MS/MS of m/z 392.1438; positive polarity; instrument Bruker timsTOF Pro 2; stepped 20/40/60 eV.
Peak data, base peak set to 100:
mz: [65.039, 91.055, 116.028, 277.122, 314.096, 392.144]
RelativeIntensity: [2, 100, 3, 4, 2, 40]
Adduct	[M+H]+
Candidate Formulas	C30H17N (+1.1 ppm), C22H21N3O2S (+2.7 ppm), C13H25Cl2F2N5O2 (+3.0 ppm); 122 CHNOPSFCl formulas within 10 ppm
Formula	C22H21N3O2S
Groups	thioether; benzene ring
Name	4-{[(4-benzyl-5-methyl-4H-1,2,4-triazol-3-yl)sulfanyl]methyl}-6,7-dimethyl-2H-chromen-2-one
Smiles	Cc1cc2oc(=O)cc(CSc3nnc(C)n3Cc3ccccc3)c2cc1C
